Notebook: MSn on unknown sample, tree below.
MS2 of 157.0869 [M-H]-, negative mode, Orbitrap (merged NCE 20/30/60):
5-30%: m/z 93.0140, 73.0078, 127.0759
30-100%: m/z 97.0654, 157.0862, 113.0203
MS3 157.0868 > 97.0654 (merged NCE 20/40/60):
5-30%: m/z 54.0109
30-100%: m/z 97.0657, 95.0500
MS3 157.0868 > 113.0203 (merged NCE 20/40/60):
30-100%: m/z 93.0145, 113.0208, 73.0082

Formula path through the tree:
C8H13O3- -(C2H4O2)-> C6H9O-
Question: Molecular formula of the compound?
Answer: C8H14O3
Question: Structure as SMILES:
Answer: CC(C)CC1(C(=O)O)COC1
Question: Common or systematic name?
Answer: 3-(2-methylpropyl)oxetane-3-carboxylic acid
